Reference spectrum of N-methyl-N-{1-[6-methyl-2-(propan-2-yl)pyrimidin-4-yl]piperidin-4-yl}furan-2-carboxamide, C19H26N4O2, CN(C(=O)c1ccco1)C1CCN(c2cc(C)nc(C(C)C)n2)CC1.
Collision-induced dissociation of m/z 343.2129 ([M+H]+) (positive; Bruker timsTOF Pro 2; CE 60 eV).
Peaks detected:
93.0452 46 C5H5N2+
95.0133 179 C5H3O2+
95.0609 25 C5H7N2+
120.0685 31 C7H8N2+
121.0756 31 C7H9N2+
135.0922 68 C8H11N2+
136.0932 108
148.0872 73 C8H10N3+
149.0950 108
150.1047 25 C8H12N3+
164.1186 999 C9H14N3+
176.1189 31 C10H14N3+
178.1342 28 C10H16N3+
190.1348 43 C11H16N3+
202.1344 59 C12H16N3+
218.1660 107 C13H20N3+
Ion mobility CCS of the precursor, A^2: 190.6
